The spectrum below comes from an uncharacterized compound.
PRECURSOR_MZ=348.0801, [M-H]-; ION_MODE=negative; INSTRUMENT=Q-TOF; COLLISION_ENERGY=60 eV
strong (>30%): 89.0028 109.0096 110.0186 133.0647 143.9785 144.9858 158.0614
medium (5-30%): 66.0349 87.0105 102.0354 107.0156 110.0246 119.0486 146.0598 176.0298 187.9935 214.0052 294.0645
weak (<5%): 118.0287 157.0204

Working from [M-H]-: M = 348.0801 + 1.0073 = 349.0874 Da.
Within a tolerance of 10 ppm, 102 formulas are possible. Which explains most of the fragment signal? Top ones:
C18H17ClFNO3 -2.1 ppm, 99%
C11H14ClF2N7O2 +2.3 ppm, 100%
C10H14F2N7O3P +2.9 ppm, 100%
C10H17FN7O2PS -3.5 ppm, 100%
The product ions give C18H17ClFNO3 and C11H14ClF2N7O2 the same support; formula: C18H17ClFNO3 (-2.1 ppm, RDBE 10).
Identify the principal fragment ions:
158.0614 C10H8NO-, loss of C8H8ClFO2
143.9785 C6H2ClFO-, loss of C12H14NO2
133.0647 C9H9O-, loss of C9H7ClFNO2
109.0096 C6H2FO-, loss of C12H14ClNO2
89.0028 C6HO-, loss of C12H15ClFNO2
Observed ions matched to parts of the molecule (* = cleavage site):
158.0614 *Oc1ccccc1C1CCN(*)C1
143.9785 *c1cc(F)cc(Cl)c1O
109.0096 *c1cc(F)cc(*)c1O
89.0028 *Oc1ccccc1*
These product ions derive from COc1ccccc1C1CCN(C(=O)c2cc(F)cc(Cl)c2O)C1, molecular formula C18H17ClFNO3.
